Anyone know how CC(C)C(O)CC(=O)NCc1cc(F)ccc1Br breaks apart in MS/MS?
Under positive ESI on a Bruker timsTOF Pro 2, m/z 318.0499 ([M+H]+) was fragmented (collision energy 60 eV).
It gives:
107.030 / 411
108.038 / 999
186.956 / 475
Collision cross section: 163.4
